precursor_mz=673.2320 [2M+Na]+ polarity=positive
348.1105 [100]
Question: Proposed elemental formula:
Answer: C13H19N5O3S
Question: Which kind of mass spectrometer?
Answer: Bruker timsTOF Pro 2
Question: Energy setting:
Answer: 40 eV
Question: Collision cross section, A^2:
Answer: 253.7
